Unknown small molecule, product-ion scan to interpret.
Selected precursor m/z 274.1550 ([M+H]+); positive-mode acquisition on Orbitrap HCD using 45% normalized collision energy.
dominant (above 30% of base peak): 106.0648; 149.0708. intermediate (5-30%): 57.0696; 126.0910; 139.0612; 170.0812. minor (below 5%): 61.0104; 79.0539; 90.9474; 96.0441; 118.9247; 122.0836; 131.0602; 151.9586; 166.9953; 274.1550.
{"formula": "C15H19N3O2", "smiles": "c1(C(=O)Nc2ncccc2CC)cc(C(C)(C)C)on1"}
